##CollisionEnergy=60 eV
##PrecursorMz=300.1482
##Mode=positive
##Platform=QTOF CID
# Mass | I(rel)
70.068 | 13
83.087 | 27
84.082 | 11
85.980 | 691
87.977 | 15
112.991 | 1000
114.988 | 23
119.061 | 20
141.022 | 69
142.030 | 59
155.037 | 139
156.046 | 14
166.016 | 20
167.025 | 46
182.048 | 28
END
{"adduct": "[M+H]+", "neutral_mass": "299.1401", "precursor_ion": "C14H23ClN3O2+", "fragments": "155.037 C7H8ClN2+, 141.022 C6H6ClN2+, 112.991 C4H2ClN2+", "formula": "C14H22ClN3O2", "rdbe": "5", "groups": "amide, alcohol, pyrimidine, aryl chloride", "smiles": "C(C)(C)(C)C(CO)NC(=O)c1nc(C(C)C)ncc1Cl"}
